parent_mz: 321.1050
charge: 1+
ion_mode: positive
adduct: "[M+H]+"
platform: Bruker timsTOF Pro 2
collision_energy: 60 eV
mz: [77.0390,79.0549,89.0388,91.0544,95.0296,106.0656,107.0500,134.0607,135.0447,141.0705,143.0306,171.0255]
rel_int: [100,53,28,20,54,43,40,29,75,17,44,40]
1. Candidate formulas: C17H18FO3P (-0.1 ppm), C11H17F5N2OS (-1.4 ppm), C16H14F2N2O3 (+1.5 ppm), C11H23ClF2N2S2 (+5.6 ppm), C9H11F3N8O2 (+6.3 ppm); 72 CHNOPSFCl formulas within 10 ppm
2. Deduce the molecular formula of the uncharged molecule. C16H14F2N2O3
3. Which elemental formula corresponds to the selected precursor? C16H15F2N2O3+
4. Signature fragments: 91.0544 = benzyl/tropylium; 77.0390 = phenyl
5. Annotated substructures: amide; benzene ring
6. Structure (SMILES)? NC(=O)c1cccc(CNC(=O)c2cccc(OC(F)F)c2)c1
